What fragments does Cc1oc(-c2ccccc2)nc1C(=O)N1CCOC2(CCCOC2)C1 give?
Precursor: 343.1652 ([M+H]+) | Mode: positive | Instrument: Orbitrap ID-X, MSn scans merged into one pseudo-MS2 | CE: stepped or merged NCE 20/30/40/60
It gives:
41.0386 / 21 [C3H5+] | 43.0178 / 20 [C2H3O+] | 45.0335 / 9 [C2H5O+] | 63.0229 / 34 [C5H3+] | 69.0697 / 17 [C5H9+] | 77.0385 / 6 [C6H5+] | 79.0541 / 16 [C6H7+] | 89.0385 / 63 | 95.0491 / 9 [C6H7O+] | 97.0646 / 48 [C6H9O+] | 104.0494 / 13 | 116.0494 / 66 [C8H6N+] | 143.0603 / 8 [C9H7N2+] | 144.0443 / 13 [C9H6NO+] | 158.0599 / 6 [C10H8NO+] | 185.0709 / 75 [C11H9N2O+] | 204.0655 / 54 [C11H10NO3+] | 229.0972 / 100 [C13H13N2O2+] | 230.0812 / 10 [C13H12NO3+] | 259.1078 / 10 [C14H15N2O3+]
